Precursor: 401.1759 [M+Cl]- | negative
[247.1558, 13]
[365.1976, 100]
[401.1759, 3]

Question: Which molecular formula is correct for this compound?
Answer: C21H26N4O2
Question: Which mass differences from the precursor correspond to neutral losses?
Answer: ClH (hydrogen chloride) to 365.1976
Question: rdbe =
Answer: 11
Question: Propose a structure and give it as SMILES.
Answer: Cn1nc2c(c1NC(=O)C1CCCN(C(=O)Cc3ccccc3)C1)CCC2
Question: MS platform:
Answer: Orbitrap ID-X
Question: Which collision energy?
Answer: 15% (normalized)
